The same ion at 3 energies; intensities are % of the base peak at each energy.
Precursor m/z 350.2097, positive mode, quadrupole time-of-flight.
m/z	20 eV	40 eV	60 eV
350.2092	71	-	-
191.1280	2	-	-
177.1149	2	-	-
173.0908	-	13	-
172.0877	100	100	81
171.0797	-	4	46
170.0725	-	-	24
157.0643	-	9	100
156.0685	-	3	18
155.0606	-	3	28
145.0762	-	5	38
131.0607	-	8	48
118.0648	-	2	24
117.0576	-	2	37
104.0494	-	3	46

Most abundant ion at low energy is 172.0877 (C10H10N3+); at high energy it is 157.0643 (C9H7N3+).
Q: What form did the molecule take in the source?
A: [M+H]+
Q: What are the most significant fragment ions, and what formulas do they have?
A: 172.0877 C10H10N3+; 171.0797 C10H9N3+; 170.0725 C10H8N3+; 157.0643 C9H7N3+; 156.0685 C10H8N2+; 155.0606 C10H7N2+; 145.0762 C9H9N2+; 131.0607 C8H7N2+
Q: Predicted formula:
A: C19H23N7
Q: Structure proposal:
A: Cn1cc(CNC2CCCN(c3cccnn3)C2)c(-c2ccncc2)n1
